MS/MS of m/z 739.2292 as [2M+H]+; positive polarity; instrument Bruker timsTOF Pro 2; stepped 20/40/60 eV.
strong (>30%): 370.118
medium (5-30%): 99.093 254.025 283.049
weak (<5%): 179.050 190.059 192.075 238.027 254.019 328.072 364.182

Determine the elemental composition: C14H19N5O5S
Predicted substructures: amide, sulfonamide, pyridine, pyrimidine
Suggested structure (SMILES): CC(C)NC(=O)CNS(=O)(=O)c1cnc2c(c1)c(=O)n(C)c(=O)n2C
